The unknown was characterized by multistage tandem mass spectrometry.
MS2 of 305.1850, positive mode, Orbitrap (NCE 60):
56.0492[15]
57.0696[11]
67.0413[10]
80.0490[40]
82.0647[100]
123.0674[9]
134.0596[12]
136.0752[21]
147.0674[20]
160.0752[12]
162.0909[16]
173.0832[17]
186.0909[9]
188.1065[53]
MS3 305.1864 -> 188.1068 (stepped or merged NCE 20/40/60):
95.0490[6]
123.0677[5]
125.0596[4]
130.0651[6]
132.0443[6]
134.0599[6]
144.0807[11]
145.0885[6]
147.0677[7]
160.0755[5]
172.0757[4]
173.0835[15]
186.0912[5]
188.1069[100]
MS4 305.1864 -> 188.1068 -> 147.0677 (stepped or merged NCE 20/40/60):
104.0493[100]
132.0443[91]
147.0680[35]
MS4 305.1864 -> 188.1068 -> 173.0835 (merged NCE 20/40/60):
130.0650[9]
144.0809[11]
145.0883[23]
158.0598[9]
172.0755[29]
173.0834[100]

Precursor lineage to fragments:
C17H25N2O3+ -(C5H11NO2)-> C12H14NO+ -(C3H5)-> C9H9NO+
C17H25N2O3+ -(C5H11NO2)-> C12H14NO+ -(CH3)-> C11H11NO+
Precursor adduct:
[M+H]+
Identify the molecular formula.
C17H24N2O3
Proposed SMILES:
COc1cccc(N2CC3CC2CN3C(=O)OC(C)(C)C)c1
